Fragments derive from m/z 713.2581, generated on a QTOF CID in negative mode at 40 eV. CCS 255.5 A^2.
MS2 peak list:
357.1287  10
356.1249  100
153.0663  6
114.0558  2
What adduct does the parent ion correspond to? [2M-H]-. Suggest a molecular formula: C18H19N3O5. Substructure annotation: carboxylic acid, amide, benzene ring, pyrrolidine, pyrimidine. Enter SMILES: O=C(O)C1CCN(C(=O)Cn2c(=O)ccn(Cc3ccccc3)c2=O)C1.
